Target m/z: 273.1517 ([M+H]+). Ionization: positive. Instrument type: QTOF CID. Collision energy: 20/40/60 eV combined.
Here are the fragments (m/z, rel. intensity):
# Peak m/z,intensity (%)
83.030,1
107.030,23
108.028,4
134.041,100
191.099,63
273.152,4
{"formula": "C15H17FN4", "smiles": "n1(CC(C)NCc2ccc(C#N)cc2F)cc(C)cn1", "name": "3-fluoro-4-({[1-(4-methyl-1H-pyrazol-1-yl)propan-2-yl]amino}methyl)benzonitrile"}
